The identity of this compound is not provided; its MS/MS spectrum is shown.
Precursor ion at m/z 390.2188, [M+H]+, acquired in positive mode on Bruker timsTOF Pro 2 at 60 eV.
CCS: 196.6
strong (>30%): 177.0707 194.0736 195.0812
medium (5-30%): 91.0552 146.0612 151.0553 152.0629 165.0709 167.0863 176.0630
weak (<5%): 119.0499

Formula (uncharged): C24H27N3O2
Compound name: 2-{5-[1-(2-benzylbenzoyl)piperidin-4-yl]-1H-pyrazol-1-yl}ethan-1-ol
Report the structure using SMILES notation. C(c1ccccc1)c1ccccc1C(=O)N1CCC(c2ccnn2CCO)CC1
